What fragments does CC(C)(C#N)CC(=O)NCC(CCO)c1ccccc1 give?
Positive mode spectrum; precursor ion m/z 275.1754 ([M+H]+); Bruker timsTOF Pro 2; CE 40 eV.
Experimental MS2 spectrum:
dominant (> 30 %): m/z 91.0551, 131.0863
intermediate (5–30 %): m/z 82.0658, 103.0548, 105.0705, 110.0608, 115.0550, 116.0628, 120.0815, 127.0873, 129.0707, 148.1129
minor (≤ 5 %): m/z 77.0395, 100.0764, 106.0663, 119.0733
CCS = 164.7
